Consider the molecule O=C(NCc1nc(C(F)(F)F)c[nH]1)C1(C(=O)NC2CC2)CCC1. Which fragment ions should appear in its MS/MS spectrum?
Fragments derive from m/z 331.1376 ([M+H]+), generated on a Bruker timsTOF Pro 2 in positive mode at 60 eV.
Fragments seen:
tall [> 30 %]	149.033
medium [5–30 %]	102.016 122.022 129.027
short [≤ 5 %]	82.066 96.007 110.024 110.061 138.056
Ion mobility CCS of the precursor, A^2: 173.5
